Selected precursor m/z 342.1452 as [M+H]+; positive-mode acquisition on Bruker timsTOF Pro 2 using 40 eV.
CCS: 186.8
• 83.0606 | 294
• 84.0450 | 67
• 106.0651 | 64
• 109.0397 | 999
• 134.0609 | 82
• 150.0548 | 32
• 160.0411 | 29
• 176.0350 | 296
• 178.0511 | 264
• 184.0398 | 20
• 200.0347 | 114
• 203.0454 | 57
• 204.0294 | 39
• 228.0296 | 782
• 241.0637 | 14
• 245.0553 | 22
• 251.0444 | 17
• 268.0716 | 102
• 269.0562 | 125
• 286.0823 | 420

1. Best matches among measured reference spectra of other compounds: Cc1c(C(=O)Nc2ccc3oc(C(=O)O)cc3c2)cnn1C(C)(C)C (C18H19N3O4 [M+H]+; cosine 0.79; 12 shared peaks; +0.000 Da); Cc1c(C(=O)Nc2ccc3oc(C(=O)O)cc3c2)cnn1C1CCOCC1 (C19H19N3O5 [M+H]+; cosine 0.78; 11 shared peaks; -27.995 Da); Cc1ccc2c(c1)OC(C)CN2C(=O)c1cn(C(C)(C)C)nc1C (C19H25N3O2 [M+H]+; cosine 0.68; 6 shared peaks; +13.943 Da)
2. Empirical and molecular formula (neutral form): C18H19N3O4
3. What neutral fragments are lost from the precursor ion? C4H8 (butene) to 286.0823
4. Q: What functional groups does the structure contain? carboxylic acid; amide; benzene ring; furan; pyrazole
5. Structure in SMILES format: Cc1nn(C(C)(C)C)cc1C(=O)Nc1ccc2oc(C(=O)O)cc2c1
